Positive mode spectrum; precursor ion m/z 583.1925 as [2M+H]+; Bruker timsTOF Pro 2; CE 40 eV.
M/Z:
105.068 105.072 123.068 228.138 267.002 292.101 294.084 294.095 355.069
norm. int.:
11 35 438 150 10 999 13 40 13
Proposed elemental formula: C15H17NO3S. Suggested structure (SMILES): Cc1cccc(CS(=O)(=O)Cc2ccn(C)c(=O)c2)c1.
